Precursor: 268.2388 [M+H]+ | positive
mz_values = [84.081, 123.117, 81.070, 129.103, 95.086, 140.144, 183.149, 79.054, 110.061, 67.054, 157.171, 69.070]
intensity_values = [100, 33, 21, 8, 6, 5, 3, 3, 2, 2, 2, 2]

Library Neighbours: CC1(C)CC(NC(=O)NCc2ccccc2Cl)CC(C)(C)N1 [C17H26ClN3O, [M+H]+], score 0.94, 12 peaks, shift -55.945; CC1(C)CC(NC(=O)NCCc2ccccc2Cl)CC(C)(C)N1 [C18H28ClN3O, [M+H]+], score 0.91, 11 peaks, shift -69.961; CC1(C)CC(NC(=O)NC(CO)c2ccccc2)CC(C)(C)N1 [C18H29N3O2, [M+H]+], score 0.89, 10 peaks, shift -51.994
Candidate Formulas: C15H29N3O (+1.7 ppm), C8H26FN9 (+7.5 ppm)
Formula: C15H29N3O
Precursor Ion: C15H30N3O+
Smiles: CC1(C)CC(NC(=O)NC2CCCC2)CC(C)(C)N1
Instrument: Bruker timsTOF Pro 2
Collision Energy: 40 eV
Ccs: 167.4
